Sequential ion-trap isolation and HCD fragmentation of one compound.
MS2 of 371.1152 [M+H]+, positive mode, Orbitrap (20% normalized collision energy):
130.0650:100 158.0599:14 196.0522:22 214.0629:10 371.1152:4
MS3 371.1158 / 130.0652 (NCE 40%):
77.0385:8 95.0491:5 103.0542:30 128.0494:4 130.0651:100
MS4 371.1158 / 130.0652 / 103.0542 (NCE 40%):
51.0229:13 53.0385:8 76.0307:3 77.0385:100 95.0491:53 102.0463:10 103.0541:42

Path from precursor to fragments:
C20H20ClN2O3+, minus C11H12ClNO3 gives C9H8N+, minus CHN gives C8H7+
Formula	C20H19ClN2O3
Smiles	O=C(O)CC(CNC(=O)Cc1c[nH]c2ccccc12)c1ccc(Cl)cc1
